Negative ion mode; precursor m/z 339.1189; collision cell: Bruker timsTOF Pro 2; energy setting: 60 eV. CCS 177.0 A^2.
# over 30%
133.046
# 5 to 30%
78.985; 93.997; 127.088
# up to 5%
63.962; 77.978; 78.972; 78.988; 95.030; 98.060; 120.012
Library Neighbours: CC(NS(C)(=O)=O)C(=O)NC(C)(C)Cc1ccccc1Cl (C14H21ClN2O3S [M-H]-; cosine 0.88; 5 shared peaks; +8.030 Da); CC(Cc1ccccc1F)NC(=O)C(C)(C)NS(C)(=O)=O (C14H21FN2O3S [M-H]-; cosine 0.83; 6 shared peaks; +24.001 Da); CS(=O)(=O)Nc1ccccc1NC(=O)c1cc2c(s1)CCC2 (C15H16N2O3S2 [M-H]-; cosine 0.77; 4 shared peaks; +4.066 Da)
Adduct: [M-H]-
Formula: C16H21FN2O3S
Rdbe: 7
Groups: amide; sulfonamide; benzene ring; piperidine; aryl fluoride
Smiles: CS(=O)(=O)N1CCCC(C(=O)NC2CCc3cc(F)ccc32)C1
